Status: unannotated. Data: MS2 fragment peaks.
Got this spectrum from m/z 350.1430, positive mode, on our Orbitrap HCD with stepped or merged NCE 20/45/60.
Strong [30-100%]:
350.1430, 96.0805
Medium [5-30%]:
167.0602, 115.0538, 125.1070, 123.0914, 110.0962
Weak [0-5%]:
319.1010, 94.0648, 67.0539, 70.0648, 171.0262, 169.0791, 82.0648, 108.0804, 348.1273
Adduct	[M+H]+
Formula	C19H19N5S
Smiles	CN1CCC(c2nnc3sc(-c4ccc5ccccc5c4)nn23)CC1
